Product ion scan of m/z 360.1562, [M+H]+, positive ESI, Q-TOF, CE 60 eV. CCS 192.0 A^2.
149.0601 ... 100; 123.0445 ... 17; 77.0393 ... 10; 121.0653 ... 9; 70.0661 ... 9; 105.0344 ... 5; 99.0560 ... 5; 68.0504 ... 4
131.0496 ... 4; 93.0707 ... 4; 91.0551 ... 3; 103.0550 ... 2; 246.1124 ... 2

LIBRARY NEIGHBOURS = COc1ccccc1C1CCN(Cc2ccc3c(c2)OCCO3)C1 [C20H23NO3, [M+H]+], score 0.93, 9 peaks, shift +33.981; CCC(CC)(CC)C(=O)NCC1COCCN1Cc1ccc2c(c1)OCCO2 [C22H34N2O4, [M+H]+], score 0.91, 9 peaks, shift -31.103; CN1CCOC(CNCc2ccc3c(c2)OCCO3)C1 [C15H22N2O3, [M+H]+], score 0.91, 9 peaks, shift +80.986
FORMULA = C18H21N3O5
FRAGMENTS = 149.0601 C9H9O2+, 123.0445 C7H7O2+, 77.0393 C6H5+
GROUPS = amide; alcohol; benzene ring; pyrrolidine; pyrazole
SMILES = Cn1cc(OC2CN(C(=O)Cc3ccc4c(c3)OCCO4)CC2O)cn1
